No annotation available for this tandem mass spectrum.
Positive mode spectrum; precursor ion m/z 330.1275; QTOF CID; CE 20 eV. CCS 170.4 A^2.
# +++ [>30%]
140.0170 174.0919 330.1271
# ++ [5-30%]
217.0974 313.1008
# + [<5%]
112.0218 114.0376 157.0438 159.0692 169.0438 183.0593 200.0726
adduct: [M+H]+
formula: C17H19N3O2S
class: Indoles and derivatives
groups: amide; methoxy; benzene ring; indole; thiazole
name: N-[2-(5-methoxy-1H-indol-3-yl)ethyl]-2,4-dimethyl-1,3-thiazole-5-carboxamide
smiles: COc1ccc2[nH]cc(CCNC(=O)c3sc(C)nc3C)c2c1
